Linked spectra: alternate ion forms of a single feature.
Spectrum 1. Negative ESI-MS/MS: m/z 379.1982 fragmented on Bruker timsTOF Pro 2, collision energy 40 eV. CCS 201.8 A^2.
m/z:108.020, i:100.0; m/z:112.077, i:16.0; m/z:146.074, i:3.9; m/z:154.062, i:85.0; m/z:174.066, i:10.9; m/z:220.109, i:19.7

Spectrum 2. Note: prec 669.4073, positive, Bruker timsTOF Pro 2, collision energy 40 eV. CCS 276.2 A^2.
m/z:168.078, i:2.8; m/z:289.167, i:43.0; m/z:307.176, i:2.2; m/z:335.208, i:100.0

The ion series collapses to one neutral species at 334.2000 from 379.1982 as [M+HCOO]-, 334.2000 from 669.4073 as [2M+H]+.
formula	C17H26N4O3
fragments	from the [2M+H]+ precursor, 335.208 C17H27N4O3+; 289.167 C15H21N4O2+
smiles	CCOC(=O)c1ncn(C2CCN(C(=O)C3(C)CCC3)CC2)c1N
